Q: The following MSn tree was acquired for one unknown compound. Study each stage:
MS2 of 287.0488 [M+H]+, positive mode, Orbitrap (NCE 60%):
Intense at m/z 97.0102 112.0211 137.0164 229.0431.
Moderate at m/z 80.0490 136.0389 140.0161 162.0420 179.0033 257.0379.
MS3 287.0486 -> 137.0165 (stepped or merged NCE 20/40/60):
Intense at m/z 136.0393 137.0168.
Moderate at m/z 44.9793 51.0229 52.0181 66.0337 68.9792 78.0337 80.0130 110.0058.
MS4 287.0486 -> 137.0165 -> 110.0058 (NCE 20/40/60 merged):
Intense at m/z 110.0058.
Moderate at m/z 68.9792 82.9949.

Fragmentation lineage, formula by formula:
C14H11N2O3S+ -(C8H6O3)-> C6H5N2S+ -(CHN)-> C5H4NS+
formula	C14H10N2O3S
smiles	c1cc(-c2csc(Nc3ccc4c(c3)OCO4)n2)co1
